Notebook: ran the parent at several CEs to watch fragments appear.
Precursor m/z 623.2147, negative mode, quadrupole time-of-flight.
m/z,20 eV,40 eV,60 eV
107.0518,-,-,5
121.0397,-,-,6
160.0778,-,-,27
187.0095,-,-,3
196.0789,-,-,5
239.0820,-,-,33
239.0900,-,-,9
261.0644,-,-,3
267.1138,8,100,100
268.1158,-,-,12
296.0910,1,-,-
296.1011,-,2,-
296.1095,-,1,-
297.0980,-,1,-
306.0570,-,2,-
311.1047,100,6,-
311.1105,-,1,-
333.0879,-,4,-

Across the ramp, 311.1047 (C17H15N2O4-) is the base peak at the low end and 267.1138 (C16H15N2O2-) at the high end.
{"adduct": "[2M-H]-", "formula": "C17H16N2O4", "smiles": "Cc1cccc2c1OCCC2NC(=O)c1cccc(C(=O)O)n1"}
